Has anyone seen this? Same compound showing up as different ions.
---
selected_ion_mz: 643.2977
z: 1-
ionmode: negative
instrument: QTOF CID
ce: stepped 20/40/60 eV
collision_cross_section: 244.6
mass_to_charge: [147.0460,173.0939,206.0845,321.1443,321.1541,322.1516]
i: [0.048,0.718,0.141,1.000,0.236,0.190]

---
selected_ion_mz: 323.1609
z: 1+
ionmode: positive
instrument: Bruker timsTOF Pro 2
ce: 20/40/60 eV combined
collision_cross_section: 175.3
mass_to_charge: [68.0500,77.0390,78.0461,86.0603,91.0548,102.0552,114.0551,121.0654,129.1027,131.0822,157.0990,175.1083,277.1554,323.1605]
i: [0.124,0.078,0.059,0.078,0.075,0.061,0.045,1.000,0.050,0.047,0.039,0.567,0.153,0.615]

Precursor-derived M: 322.1525 from 643.2977 as [2M-H]-; 322.1536 from 323.1609 as [M+H]+.
Deduce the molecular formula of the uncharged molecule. C16H22N2O5. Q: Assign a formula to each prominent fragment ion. from the [2M-H]- precursor, 321.1443 C16H21N2O5-, 173.0939 C7H13N2O3-, 147.0460 C9H7O2-. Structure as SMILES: C(C(=O)O)N(C)C1CN(C(=O)Cc2ccc(OC)cc2)CC1O. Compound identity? 2-{[(4R)-4-hydroxy-1-[2-(4-methoxyphenyl)acetyl]pyrrolidin-3-yl](methyl)amino}acetic acid.
